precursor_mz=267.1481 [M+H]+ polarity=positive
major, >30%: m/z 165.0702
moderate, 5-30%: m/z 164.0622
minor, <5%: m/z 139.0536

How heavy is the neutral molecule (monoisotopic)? 266.1419
Candidate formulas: C12H18F4N2 (+0.8 ppm), C9H22N4O3S (-1.6 ppm), C17H18N2O (-4.1 ppm), C11H23ClN2O3 (+4.1 ppm), C9H19FN4O4 (+6.7 ppm); 10 CHNOPSFCl formulas within 10 ppm
Write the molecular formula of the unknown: C17H18N2O
Fragment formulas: 165.0702 C13H9+, 164.0622 C13H8+
SMILES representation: CCNC(=O)CNC1c2ccccc2-c2ccccc21
Name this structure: N-ethyl-2-[(9H-fluoren-9-yl)amino]acetamide
MS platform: Bruker timsTOF Pro 2
Which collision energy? 20/40/60 eV combined
Collision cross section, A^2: 161.4
